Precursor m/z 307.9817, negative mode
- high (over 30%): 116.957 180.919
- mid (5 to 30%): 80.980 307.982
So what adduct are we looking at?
[M-H]-
Top-ranked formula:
C10H12ClNO4S2
Molecular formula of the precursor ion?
C10H11ClNO4S2-
Assign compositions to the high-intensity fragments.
180.919 C4H2ClO2S2-, 116.957 C4H2ClS-, 80.980 C4HS-
Annotated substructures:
carboxylic acid; sulfonamide; pyrrolidine; thiophene; aryl chloride
Output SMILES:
CC1CCN(S(=O)(=O)c2ccc(Cl)s2)C1C(=O)O
MS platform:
Bruker timsTOF Pro 2
Collision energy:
stepped 20/40/60 eV
Collision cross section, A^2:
225.3
